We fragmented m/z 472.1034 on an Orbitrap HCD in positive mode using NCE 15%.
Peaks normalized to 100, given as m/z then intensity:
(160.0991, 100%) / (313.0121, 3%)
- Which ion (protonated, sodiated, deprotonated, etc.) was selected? [M+H]+
- Formulas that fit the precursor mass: C17H19F2N7O3S2 (+0.5 ppm), C19H29Cl2FNO3PS (-1.2 ppm), C13H23Cl2N9O4S (-2.0 ppm), C20H27ClN3O2PS2 (-2.0 ppm), C13H22ClN7O8S (+4.7 ppm); 181 CHNOPSFCl formulas within 5 ppm
- Empirical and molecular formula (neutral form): C17H19F2N7O3S2
- Deduce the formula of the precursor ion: C17H20F2N7O3S2+
- Major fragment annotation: 160.0991 C5H11FN5+
- Molecular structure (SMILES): C(=O)(NCCc1nnn(CCF)n1)Nc1nc(C)c(-c2ccc(S(C)(=O)=O)c(F)c2)s1
- Identified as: NVP-QAV-572
